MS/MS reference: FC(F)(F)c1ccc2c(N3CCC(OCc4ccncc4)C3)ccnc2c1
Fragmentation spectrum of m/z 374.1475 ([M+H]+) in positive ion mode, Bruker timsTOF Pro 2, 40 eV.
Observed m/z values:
x = [92.050,108.045,198.053,225.064,239.080,265.096,281.091,354.143,374.148];
rel_int = [0.02,0.09,0.02,0.31,0.05,0.22,0.06,0.11,1.00];
ann = ["C6H6N+","C6H6NO+","C10H7F3N+","C11H8F3N2+","C12H10F3N2+","C14H12F3N2+","C14H12F3N2O+","C20H18F2N3O+","C20H19F3N3O+"]
CCS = 174.2
